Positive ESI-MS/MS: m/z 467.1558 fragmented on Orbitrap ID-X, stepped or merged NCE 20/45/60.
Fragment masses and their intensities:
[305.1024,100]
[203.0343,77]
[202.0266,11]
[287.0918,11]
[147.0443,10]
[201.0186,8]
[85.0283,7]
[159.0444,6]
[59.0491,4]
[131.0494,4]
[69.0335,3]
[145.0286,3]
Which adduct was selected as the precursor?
[M+H]+
Molecular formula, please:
C22H26O11
Q: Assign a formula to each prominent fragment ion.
305.1024 C16H17O6+, 287.0918 C16H15O5+, 203.0343 C11H7O4+, 202.0266 C11H6O4+, 201.0186 C11H5O4+
Deduced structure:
CC(C)(OC1OC(CO)C(O)C(O)C1O)C(O)COc1c2ccoc2cc2oc(=O)ccc12
Which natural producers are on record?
Prangos pabularia
